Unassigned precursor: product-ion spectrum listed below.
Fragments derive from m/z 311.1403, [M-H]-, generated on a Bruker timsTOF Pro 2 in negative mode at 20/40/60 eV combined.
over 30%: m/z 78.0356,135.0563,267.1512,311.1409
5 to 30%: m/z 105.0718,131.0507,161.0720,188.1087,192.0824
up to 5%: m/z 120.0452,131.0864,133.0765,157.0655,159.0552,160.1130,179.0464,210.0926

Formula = C18H20N2O3
Name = 4-{methyl[1-(2-methylphenyl)propan-2-yl]carbamoyl}pyridine-2-carboxylic acid
Smiles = C(c1ccccc1C)C(C)N(C)C(=O)c1ccnc(C(=O)O)c1
